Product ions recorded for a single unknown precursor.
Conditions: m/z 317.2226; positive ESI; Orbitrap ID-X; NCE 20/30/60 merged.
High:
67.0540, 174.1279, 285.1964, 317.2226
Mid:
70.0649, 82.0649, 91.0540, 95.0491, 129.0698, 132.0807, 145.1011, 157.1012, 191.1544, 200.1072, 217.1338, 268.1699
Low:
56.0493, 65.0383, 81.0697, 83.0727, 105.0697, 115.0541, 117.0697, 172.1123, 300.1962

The [M+H]+ assignment implies a neutral mass of 317.2226 - 1.0073 = 316.2153 Da.
7 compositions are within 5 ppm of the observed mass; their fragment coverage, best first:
C19H28N2O2 +0.8 ppm, 93%
C12H28N8S -1.4 ppm, 36%
C14H29ClN6 +3.5 ppm, 34%
Flag: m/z 285.1964 has no C12H28N8S-derived formula; C19H28N2O2 gives C18H25N2O+.
Formula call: C19H28N2O2 | +0.8 ppm | RDBE 7
Annotated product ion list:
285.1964 C18H25N2O+, loss of methanol (CH4O)
268.1699 C18H22NO+, loss of CH7NO
217.1338 C13H17N2O+, loss of C6H12O
191.1544 C12H19N2+, loss of C7H10O2
174.1279 C12H16N+, loss of C7H13NO2
157.1012 C12H13+, loss of C7H16N2O2
132.0807 C9H10N+, loss of C10H19NO2
129.0698 C10H9+, loss of C9H20N2O2
67.0540 C5H7+, loss of C14H22N2O2
Here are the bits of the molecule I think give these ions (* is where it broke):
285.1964 *C1CCCC1C(=O)N1CCC(CN)(c2ccccc2)CC1
268.1699 *CC1(c2ccccc2)CCN(C(=O)C2CCCC2*)CC1
217.1338 *C(=O)N1CCC(CN)(c2ccccc2)CC1
191.1544 *N1CCC(CN)(c2ccccc2)CC1
This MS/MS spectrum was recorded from COC1CCCC1C(=O)N1CCC(CN)(c2ccccc2)CC1, which has the formula C19H28N2O2.
